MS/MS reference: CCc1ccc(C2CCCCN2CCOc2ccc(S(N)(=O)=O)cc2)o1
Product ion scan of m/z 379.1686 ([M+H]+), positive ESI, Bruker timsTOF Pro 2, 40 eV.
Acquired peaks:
[91.0552]=257
[93.0708]=178
[105.0704]=172
[109.0656]=558
[145.1019]=192
[163.1122]=999
[212.0380]=261
[307.1114]=205
Ion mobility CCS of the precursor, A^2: 190.4
